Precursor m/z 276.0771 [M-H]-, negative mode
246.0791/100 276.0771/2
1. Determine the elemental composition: C16H11N3O2
2. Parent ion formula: C16H10N3O2-
3. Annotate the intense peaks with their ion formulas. 246.0791 C16H10N2O-
4. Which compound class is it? Organoheterocyclic compounds > Indoles and derivatives > Hydroxyindoles
5. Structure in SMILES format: O=Nc1c(-c2c(O)[nH]c3ccccc23)[nH]c2ccccc12
6. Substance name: INDIRUBIN-3'-MONOXIME
7. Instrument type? Orbitrap ID-X
8. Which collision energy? 30% (normalized)
